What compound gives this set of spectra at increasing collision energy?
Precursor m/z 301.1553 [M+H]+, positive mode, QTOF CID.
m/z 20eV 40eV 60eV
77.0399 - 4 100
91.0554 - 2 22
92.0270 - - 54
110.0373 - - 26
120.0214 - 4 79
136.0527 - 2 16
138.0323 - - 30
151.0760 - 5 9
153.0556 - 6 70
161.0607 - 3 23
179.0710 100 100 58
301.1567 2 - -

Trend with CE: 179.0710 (C10H11O3+) dominant early, 77.0399 (C6H5+) dominant late.
Key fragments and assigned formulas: 179.0710 C10H11O3+, 161.0607 C10H9O2+, 153.0556 C8H9O3+, 136.0527 C8H8O2+, 120.0214 C7H4O2+, 110.0373 C6H6O2+, 92.0270 C6H4O+, 91.0554 C7H7+
Empirical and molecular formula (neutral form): C17H20N2O3
2D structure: COc1cc(CNC(C)c2cccnc2)cc2c1OCCO2
